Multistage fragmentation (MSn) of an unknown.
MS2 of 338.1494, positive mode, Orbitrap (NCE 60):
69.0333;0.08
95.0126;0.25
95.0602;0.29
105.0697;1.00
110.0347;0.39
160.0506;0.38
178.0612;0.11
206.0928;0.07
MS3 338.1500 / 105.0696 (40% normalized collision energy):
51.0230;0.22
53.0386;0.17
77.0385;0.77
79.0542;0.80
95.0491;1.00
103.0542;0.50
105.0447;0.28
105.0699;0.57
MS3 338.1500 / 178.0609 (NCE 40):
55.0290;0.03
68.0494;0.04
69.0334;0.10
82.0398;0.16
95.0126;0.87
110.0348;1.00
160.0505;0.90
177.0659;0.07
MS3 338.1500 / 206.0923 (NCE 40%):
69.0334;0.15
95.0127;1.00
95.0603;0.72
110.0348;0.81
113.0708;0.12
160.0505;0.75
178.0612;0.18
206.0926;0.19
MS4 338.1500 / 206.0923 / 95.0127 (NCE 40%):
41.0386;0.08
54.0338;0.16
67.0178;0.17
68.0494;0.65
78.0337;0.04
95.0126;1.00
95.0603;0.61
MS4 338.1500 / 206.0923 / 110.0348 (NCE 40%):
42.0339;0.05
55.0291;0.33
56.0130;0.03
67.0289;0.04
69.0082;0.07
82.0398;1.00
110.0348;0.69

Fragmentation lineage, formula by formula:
C19H20N3O3+, minus C11H11N3O3 gives C8H9+
C19H20N3O3+, minus C11H12O gives C8H8N3O2+
C19H20N3O3+, minus C9H8O gives C10H12N3O2+
Adduct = [M+H]+
Formula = C19H19N3O3
Smiles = Cc1ccccc1CC(=O)N1CCC(c2noc(-c3ccco3)n2)C1
